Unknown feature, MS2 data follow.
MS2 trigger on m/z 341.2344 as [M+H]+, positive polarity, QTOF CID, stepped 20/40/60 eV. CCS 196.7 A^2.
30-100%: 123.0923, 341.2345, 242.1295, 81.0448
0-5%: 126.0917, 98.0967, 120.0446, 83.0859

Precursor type [M+H]+; M(neutral) = 341.2344 - 1.0073 = 340.2271 Da.
Within 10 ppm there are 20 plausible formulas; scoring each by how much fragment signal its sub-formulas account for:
C20H28N4O +2.4 ppm, 100%
C18H33N2O2P -2.5 ppm, 100%
C13H25FN10 +6.9 ppm, 100%
The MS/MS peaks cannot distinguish C20H28N4O from C13H25FN10. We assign C20H28N4O (+2.4 ppm error, RDBE 9).
The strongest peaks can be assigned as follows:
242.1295 C14H16N3O+, loss of C6H13N
126.0917 C7H12NO+, loss of C13H17N3
123.0923 C7H11N2+, loss of C13H18N2O
81.0448 C4H5N2+, loss of C16H24N2O
Putative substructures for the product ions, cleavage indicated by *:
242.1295 *C(=O)c1ccc(NCc2cnn(CCC)c2)cc1
126.0917 *C(=O)N1CCCCC1C
123.0923 *Cc1cnn(CCC)c1
Structure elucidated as CCCn1cc(CNc2ccc(C(=O)N3CCCCC3C)cc2)cn1; its formula is C20H28N4O.
